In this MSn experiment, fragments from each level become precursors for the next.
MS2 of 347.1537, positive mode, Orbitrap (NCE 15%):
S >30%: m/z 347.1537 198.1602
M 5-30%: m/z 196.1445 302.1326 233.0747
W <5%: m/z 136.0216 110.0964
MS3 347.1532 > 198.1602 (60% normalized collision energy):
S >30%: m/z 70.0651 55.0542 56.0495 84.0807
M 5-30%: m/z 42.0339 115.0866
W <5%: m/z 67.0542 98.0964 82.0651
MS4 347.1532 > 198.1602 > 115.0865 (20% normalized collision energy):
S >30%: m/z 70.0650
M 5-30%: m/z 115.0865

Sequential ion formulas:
C17H23N4O2S+ -(C7H3NOS)-> C10H20N3O+ -(C5H9N)-> C5H11N2O+
{"adduct": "[M+H]+", "formula": "C17H22N4O2S", "smiles": "NC(=O)C1CCCN1C1CCN(C(=O)c2cc3ccsc3[nH]2)CC1", "name": "1-(1-{6H-thieno[2,3-b]pyrrole-5-carbonyl}piperidin-4-yl)pyrrolidine-2-carboxamide"}
